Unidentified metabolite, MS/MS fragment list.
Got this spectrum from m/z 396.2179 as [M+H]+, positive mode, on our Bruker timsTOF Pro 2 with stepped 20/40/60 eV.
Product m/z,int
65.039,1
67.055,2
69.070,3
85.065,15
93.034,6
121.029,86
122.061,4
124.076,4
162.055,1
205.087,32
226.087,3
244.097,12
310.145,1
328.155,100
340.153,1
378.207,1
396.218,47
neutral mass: 395.2097
formula: C24H29NO4
rdbe: 11
name: N-(1-cyclopropylethyl)-N-(4-methoxyphenyl)-4-[(oxolan-2-yl)methoxy]benzamide
smiles: COc1ccc(N(C(=O)c2ccc(OCC3CCCO3)cc2)C(C)C2CC2)cc1
